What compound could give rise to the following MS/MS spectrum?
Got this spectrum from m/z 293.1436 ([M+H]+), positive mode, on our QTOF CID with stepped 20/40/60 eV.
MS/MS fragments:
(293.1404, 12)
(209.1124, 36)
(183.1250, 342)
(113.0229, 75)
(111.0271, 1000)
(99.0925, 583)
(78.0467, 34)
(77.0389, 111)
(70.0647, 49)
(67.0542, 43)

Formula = C14H20N4OS
Rdbe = 7
Groups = tertiary amine; piperazine; thiophene
Smiles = Cc1nnc(CN2CCN(C(C)c3ccsc3)CC2)o1
Name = 1-[(5-methyl-1,3,4-oxadiazol-2-yl)methyl]-4-[1-(thiophen-3-yl)ethyl]piperazine
